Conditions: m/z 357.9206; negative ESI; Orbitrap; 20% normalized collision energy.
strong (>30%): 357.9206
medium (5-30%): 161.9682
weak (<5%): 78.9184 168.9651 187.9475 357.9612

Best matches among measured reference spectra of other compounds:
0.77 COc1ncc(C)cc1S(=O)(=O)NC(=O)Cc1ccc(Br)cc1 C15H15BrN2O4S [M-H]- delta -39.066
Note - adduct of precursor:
[M-H]-
Formula:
C12H10BrNO3S2
Peak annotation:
161.9682 C4H4NO2S2-
Resolved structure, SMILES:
O=C(Cc1ccc(Br)cc1)NS(=O)(=O)c1cccs1
